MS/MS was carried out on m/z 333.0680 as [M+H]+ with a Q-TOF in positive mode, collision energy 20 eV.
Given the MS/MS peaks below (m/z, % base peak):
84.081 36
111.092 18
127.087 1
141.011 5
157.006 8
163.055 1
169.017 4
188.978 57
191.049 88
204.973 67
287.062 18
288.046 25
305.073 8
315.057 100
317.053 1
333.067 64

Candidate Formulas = C17H14FO4P (-2.0 ppm), C13H17ClN2O4S (+2.9 ppm), C13H11F3N2O5 (-3.9 ppm), C15H18Cl2O4 (+7.6 ppm), C12H16ClF3O5 (-9.4 ppm); 103 CHNOPSFCl formulas within 10 ppm
Formula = C13H17ClN2O4S
Precursor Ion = C13H18ClN2O4S+
Fragments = 315.057 C13H16ClN2O3S+, 204.973 C7H6ClO3S+, 191.049 C6H11N2O3S+, 188.978 C7H6ClO2S+, 84.081 C5H10N+
Smiles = c1(OC)ccc(S(=O)(=O)NC2CCCCNC2=O)cc1Cl
